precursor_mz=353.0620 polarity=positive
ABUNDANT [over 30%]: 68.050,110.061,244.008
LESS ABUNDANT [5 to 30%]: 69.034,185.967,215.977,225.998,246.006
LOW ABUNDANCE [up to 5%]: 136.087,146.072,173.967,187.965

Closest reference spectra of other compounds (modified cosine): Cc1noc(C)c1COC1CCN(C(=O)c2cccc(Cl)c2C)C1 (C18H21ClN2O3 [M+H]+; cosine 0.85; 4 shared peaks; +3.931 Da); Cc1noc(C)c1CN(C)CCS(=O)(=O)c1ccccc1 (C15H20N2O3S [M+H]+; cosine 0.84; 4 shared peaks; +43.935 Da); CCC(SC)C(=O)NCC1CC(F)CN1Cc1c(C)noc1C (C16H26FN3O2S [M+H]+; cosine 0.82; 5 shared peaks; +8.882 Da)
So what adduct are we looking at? [M+H]+
Anyone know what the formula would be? C14H17BrN4O2
Can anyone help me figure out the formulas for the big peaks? 244.008 C8H11BrN3O+, 225.998 C8H9BrN3+, 215.977 C6H7BrN3O+, 185.967 C5H5BrN3+, 136.087 C7H10N3+, 110.061 C6H8NO+, 69.034 C4H5O+, 68.050 C4H6N+
Proposed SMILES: Cc1noc(C)c1COC1CCN(c2ncncc2Br)C1
Assigned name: 5-bromo-4-{3-[(3,5-dimethyl-1,2-oxazol-4-yl)methoxy]pyrrolidin-1-yl}pyrimidine
Instrument: Bruker timsTOF Pro 2
Energy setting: 40 eV
Collision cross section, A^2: 162.8
